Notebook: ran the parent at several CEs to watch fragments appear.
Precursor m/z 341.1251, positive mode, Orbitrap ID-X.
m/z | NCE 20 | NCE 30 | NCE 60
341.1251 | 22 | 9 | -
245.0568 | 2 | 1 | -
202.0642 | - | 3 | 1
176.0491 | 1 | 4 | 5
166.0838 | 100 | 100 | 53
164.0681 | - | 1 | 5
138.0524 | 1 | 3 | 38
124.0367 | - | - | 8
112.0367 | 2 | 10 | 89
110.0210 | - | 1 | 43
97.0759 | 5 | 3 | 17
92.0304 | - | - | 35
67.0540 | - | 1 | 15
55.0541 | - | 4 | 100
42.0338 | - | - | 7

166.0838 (C7H11F3N+) dominates at low energy and 55.0541 (C4H7+) at high energy.
ADDUCT	[M+H]+
FORMULA	C12H19F3N4O2S
SMILES	FC(F)(F)CN1CCC(NS(=O)(=O)c2c(C)cnn2C)CC1
